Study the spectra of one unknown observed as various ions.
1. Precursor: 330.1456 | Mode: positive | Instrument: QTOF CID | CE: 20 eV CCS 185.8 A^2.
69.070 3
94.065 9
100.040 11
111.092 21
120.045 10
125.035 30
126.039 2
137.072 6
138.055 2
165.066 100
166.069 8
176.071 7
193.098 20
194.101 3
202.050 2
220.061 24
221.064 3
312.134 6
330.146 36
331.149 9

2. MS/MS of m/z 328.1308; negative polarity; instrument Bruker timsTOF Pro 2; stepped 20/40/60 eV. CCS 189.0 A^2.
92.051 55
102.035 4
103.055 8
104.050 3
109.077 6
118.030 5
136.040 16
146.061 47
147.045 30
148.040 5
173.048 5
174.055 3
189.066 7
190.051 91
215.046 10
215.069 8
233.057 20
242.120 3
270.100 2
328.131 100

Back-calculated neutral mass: 329.1383 from 330.1456 as [M+H]+; 329.1381 from 328.1308 as [M-H]-.
Question: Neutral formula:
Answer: C17H19N3O4
Question: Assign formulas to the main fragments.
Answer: from the [M-H]- precursor, 190.051 C10H8NO3-; 147.045 C9H7O2-; 146.061 C9H8NO-; 136.040 C7H6NO2-; 92.051 C6H6N-
Question: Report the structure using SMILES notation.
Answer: O=C(CCc1nc(C2CCCC2)no1)Nc1ccc(C(=O)O)cc1
